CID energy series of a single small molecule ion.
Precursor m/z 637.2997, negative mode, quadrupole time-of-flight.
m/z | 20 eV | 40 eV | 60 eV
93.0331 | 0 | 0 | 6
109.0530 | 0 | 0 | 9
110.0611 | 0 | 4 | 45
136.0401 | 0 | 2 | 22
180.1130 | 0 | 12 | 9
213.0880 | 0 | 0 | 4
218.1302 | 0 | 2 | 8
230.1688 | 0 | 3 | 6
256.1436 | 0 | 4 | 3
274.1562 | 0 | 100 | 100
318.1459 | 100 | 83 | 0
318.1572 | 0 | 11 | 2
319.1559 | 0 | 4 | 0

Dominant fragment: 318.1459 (C16H20N3O4-) at low energy, 274.1562 (C15H20N3O2-) at high energy.
Which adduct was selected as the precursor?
[2M-H]-
Fragment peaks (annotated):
318.1459 C16H20N3O4-, 274.1562 C15H20N3O2-, 180.1130 C9H14N3O-, 136.0401 C7H6NO2-, 110.0611 C6H8NO-
Molecular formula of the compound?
C16H21N3O4
Structure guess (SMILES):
CCCn1nc(C)c(C(=O)NCc2cc(C(=O)O)c(C)o2)c1C
